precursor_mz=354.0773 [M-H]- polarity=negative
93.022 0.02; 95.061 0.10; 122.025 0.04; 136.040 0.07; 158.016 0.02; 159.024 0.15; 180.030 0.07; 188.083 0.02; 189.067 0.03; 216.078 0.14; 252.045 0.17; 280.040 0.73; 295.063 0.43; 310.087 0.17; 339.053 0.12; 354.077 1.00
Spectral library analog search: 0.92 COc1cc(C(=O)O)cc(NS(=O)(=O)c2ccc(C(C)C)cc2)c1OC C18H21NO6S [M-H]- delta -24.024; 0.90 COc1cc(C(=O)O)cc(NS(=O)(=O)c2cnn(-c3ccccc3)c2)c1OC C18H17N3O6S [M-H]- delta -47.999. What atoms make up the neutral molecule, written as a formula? C14H17N3O6S. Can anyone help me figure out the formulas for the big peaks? 339.053 C13H13N3O6S-, 310.087 C13H16N3O4S-, 280.040 C11H10N3O4S-, 136.040 C7H6NO2-, 95.061 C5H7N2-. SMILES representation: COc1cc(C(=O)O)cc(NS(=O)(=O)c2cnn(C)c2C)c1OC. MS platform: Bruker timsTOF Pro 2. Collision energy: 20/40/60 eV combined. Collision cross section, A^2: 177.4.
